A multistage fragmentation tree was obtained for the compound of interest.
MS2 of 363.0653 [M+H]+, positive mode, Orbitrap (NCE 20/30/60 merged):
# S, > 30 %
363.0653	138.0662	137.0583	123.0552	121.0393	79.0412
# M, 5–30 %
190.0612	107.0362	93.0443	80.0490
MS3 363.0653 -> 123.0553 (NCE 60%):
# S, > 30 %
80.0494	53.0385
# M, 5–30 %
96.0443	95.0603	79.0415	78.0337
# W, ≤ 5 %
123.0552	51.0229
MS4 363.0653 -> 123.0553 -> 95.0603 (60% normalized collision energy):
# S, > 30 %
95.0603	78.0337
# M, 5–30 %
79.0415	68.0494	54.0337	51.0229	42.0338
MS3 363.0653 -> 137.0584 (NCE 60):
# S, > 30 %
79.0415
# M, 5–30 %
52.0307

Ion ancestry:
C16H13ClFN4O3+ -(C10H6ClFN2O2)-> C6H7N2O+ -(CO)-> C5H7N2+
Formula: C16H12ClFN4O3
Class: Pyrrolidines / Phenylpyrrolidines
Smiles: O=C(NNC1CC(=O)N(c2ccc(F)c(Cl)c2)C1=O)c1ccncc1
